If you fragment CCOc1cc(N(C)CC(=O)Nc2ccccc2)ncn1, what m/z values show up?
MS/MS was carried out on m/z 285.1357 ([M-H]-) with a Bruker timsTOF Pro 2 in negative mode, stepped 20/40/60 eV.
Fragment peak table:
[92.050,"299" [C6H6N-]; 94.017,"264" [C4H2N2O-]; 123.056,"202" [C6H7N2O-]; 138.068,"371" [C6H8N3O-]; 164.046,"265" [C7H6N3O2-]; 166.098,"202" [C8H12N3O-]; 192.078,"170" [C9H10N3O2-]; 285.136,"1000" [C15H17N4O2-]]
